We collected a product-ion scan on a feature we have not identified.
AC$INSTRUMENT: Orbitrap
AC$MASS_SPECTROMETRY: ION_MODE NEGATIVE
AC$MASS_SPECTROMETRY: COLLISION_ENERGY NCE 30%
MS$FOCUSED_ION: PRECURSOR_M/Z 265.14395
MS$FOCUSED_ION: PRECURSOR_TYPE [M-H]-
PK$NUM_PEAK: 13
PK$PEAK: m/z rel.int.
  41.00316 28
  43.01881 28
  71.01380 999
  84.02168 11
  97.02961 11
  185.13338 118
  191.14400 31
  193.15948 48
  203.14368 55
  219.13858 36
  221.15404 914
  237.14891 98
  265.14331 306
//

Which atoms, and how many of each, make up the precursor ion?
C15H21O4-
What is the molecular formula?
C15H22O4
Sum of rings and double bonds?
5
Class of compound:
Naphthofurans
NP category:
Terpenoids / Sesquiterpenoids / Drimane sesquiterpenoids
Write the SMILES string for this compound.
CC1(C)CCCC2(C)C1CC=C1C(=O)OC(O)C12O
What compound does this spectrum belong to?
1,9b-dihydroxy-6,6,9a-trimethyl-1,5,5a,7,8,9-hexahydrobenzo[e][2]benzofuran-3-one
Has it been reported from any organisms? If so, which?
Warburgia ugandensis
